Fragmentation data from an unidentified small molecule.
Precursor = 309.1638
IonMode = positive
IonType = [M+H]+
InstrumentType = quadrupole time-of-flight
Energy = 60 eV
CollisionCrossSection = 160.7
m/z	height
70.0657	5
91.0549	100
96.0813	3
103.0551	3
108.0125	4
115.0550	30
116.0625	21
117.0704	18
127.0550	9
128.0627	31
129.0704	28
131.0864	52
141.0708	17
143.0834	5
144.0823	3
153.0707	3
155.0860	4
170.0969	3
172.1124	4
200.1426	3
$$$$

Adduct [M+H]+ -> M = 309.1638 - 1.0073 = 308.1565 Da
Taking C16H24N2O2S from the 27 candidates at 10 ppm (+2.2 ppm error, RDBE 6).
Top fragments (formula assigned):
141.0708 C11H9+, loss of C5H16N2O2S
131.0864 C10H11+, loss of C6H14N2O2S
129.0704 C10H9+, loss of C6H16N2O2S
128.0627 C10H8+, loss of C6H17N2O2S
127.0550 C10H7+, loss of C6H18N2O2S
117.0704 C9H9+, loss of C7H16N2O2S
116.0625 C9H8+, loss of C7H17N2O2S
115.0550 C9H7+, loss of C7H18N2O2S
91.0549 C7H7+, loss of C9H18N2O2S; benzyl/tropylium
These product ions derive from CN(C)S(=O)(=O)N1CCCC1C1CCCc2ccccc21, molecular formula C16H24N2O2S.
Stereochemistry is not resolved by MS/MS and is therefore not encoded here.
